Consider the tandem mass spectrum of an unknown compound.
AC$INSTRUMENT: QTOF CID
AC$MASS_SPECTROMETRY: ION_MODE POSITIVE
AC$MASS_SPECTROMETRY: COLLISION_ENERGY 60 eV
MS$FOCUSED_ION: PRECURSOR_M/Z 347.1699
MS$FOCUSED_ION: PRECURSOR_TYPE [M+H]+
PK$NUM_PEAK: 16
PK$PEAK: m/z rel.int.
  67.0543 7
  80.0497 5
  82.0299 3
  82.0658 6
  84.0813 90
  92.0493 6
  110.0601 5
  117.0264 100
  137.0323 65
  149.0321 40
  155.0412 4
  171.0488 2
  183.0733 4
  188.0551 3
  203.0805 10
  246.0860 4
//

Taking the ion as [M+H]+, the neutral mass is 347.1699 - 1.0073 = 346.1626 Da.
Formula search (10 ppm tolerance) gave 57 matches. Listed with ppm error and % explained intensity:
C16H25F2N2O2P +1.3 ppm, 97%
C15H21F3N4O2 +2.8 ppm, 97%
C13H18N10O2 +3.5 ppm, 100%
C15H24F2N4OS -3.7 ppm, 97%
The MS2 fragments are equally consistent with C15H21F3N4O2 and with C13H18N10O2; C15H21F3N4O2 is the formula (+2.8 ppm, RDBE 6).
Product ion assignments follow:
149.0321 C5H4F3N2+, loss of C10H18N2O2
137.0323 C4H4F3N2+, loss of C11H18N2O2
117.0264 C4H3F2N2+, loss of C11H19FN2O2
110.0601 C6H8NO+, loss of C9H14F3N3O
92.0493 C6H6N+, loss of C9H16F3N3O2
84.0813 C5H10N+, loss of C10H12F3N3O2; tetrahydropyridinium (piperidine type)
82.0658 C5H8N+, loss of C10H14F3N3O2
80.0497 C5H6N+, loss of C10H16F3N3O2
67.0543 C5H7+, loss of C10H15F3N4O2
Match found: C15H21F3N4O2 / O=C(NC1CCCOC1)N1CCC(n2ccc(C(F)(F)F)n2)CC1
